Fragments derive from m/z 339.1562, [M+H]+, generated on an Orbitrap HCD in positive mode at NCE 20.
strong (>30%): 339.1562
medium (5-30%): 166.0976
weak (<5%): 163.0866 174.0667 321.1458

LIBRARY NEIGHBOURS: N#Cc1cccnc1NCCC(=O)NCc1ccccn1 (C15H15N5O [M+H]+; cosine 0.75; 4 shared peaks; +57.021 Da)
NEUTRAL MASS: 338.1491
FORMULA: C17H18N6O2
SMILES: Cc1nc2ccc(NC(=O)c3cc(N4CCOCC4)ncn3)cc2[nH]1
